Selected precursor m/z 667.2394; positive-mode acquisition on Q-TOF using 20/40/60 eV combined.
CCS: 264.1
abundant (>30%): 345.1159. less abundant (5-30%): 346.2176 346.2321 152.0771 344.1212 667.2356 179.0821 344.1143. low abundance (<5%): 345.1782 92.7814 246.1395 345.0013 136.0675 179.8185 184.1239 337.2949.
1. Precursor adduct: [2M+Na]+
2. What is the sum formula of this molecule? C15H16F2N4O2
3. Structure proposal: O=C(c1cccc(-c2ncn[nH]2)c1)N1CCC(O)(C(F)F)CC1
